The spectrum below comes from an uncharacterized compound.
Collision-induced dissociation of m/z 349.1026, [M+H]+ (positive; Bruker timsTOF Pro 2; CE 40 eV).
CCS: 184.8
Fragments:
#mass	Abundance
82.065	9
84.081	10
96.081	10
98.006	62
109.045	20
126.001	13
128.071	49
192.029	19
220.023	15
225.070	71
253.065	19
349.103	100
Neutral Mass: 348.0944
Diagnostic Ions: 109.045 = fluorobenzyl
Formula: C17H17FN2O3S
Groups: carboxylic acid; amide; benzene ring; pyrrolidine; thiazole; aryl fluoride
Smiles: CC1(C(=O)O)CCN(C(=O)c2cnc(Cc3ccc(F)cc3)s2)C1
